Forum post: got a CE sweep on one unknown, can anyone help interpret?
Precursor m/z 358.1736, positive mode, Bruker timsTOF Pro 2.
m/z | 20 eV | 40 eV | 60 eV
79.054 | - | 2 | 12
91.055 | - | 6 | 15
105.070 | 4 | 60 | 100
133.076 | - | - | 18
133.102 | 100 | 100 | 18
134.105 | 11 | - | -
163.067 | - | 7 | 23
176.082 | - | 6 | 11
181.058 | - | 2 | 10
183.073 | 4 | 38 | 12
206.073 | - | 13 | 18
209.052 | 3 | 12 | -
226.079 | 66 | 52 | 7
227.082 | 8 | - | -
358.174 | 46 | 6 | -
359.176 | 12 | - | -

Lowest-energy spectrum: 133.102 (C10H13+) on top. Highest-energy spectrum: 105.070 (C8H9+) on top.
1. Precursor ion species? [M+H]+
2. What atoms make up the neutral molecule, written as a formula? C20H21F2N3O
3. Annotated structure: CCc1ccc(C(C)NC(=O)c2ccc3c(c2)nc(C(F)F)n3C)cc1
